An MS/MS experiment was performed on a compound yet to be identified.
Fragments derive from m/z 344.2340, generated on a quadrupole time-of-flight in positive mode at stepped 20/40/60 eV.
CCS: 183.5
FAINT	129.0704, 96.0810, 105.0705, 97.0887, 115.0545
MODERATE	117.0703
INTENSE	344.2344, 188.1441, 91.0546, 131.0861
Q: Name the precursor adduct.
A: [M+H]+
Q: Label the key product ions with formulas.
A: 188.1441 C13H18N+; 131.0861 C10H11+; 91.0546 C7H7+
Q: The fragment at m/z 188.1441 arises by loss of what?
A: C7H12N2O2
Q: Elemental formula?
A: C20H29N3O2
Q: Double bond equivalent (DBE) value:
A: 8
Q: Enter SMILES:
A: CC(=O)N1CCN(C(=O)CN2CCC(Cc3ccccc3)C2C)CC1
